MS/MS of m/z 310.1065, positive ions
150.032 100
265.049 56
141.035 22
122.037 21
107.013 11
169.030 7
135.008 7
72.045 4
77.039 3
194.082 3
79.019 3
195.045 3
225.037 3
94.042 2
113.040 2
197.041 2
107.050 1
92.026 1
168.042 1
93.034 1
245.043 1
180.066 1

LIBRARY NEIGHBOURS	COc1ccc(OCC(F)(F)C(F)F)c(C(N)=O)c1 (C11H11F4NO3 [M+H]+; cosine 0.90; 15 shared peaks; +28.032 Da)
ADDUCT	[M+H]+
FORMULA	C13H15F4NO3
NEUTRAL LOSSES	C2H7N (dimethylamine or ethylamine) to 265.049
SMILES	COc1ccc(OCC(F)(F)C(F)F)c(C(=O)N(C)C)c1
INSTRUMENT	Bruker timsTOF Pro 2
COLLISION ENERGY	40 eV
CCS	160.6
